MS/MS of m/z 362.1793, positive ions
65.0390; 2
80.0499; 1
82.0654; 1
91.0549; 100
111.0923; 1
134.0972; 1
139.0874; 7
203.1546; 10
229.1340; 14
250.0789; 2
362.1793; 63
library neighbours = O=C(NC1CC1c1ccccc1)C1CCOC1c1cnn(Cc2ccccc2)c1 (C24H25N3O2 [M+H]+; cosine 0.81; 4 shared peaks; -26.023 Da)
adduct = [M+H]+
formula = C18H21F2N5O
fragments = 229.1340 C14H17N2O+, 203.1546 C13H19N2+, 139.0874 C7H11N2O+
groups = tertiary amine, urea, benzene ring, pyrrolidine, pyrazole
name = (3aR,6aS)-5-benzyl-N-[1-(difluoromethyl)-1H-pyrazol-4-yl]-octahydropyrrolo[3,4-c]pyrrole-2-carboxamide
smiles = n1cc(NC(=O)N2CC3CN(Cc4ccccc4)CC3C2)cn1C(F)F
instrument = Bruker timsTOF Pro 2
collision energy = stepped 20/40/60 eV
ccs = 185.7
